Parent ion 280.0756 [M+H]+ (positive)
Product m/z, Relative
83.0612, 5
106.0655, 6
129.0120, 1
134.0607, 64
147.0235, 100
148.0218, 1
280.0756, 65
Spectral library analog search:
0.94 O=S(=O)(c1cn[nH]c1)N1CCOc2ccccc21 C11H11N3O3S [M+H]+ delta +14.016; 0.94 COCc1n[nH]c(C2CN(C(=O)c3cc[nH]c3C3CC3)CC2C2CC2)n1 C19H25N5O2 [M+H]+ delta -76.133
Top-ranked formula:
C12H13N3O3S
Can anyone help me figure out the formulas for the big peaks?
134.0607 C8H8NO+; 106.0655 C7H8N+; 83.0612 C4H7N2+
Molecular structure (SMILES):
Cc1[nH]ncc1S(=O)(=O)N1CCOc2ccccc21
MS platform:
Bruker timsTOF Pro 2
CE:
20 eV
Collision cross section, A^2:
160.9
